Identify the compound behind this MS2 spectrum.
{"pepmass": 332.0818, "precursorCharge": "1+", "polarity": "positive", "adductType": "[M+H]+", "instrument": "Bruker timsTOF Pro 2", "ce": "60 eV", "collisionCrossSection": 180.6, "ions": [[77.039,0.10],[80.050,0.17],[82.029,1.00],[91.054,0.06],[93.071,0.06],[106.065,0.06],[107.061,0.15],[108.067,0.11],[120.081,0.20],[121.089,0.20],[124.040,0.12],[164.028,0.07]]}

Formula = C14H13N5O3S
Smiles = c1(-c2c[nH]c(C(N)=O)c2)csc(NC(=O)c2c(C)noc2C)n1
